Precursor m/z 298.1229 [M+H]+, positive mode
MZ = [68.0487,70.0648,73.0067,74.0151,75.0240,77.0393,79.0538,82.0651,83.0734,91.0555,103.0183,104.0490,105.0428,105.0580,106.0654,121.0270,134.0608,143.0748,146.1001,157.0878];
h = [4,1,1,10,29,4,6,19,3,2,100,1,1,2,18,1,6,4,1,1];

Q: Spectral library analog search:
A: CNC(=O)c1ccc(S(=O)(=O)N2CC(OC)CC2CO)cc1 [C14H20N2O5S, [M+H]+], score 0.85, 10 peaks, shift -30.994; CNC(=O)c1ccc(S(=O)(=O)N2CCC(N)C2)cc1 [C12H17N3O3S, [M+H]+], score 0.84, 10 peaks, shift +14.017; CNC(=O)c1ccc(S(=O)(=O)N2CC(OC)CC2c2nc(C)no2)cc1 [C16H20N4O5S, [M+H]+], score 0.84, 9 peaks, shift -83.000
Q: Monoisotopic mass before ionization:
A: 297.1147
Q: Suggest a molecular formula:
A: C13H19N3O3S
Q: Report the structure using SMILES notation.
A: CNC(=O)c1ccc(S(=O)(=O)N2CCC(CN)C2)cc1
Q: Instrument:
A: Bruker timsTOF Pro 2
Q: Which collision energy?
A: 60 eV
Q: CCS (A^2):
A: 171.5
